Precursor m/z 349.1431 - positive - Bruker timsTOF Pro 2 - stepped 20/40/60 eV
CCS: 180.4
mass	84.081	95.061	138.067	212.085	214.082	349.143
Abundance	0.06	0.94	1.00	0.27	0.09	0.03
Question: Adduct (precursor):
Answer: [M+H]+
Question: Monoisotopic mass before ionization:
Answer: 348.1353
Question: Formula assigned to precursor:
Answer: C17H22ClN4O2+
Question: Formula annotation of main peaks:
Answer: 212.085 C11H15ClNO+; 138.067 C6H8N3O+; 95.061 C5H7N2+; 84.081 C5H10N+
Question: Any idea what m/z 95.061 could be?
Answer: C5H7N2+
Question: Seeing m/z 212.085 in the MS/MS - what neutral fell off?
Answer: C6H7N3O
Question: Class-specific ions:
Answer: 84.081 = tetrahydropyridinium (piperidine type)
Question: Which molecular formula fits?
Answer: C17H21ClN4O2
Question: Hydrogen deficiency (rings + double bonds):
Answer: 9
Question: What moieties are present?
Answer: urea; benzene ring; piperidine; imidazole; aryl chloride
Question: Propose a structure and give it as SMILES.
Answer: Cn1ccnc1CNC(=O)N1CCC(Oc2ccccc2Cl)CC1
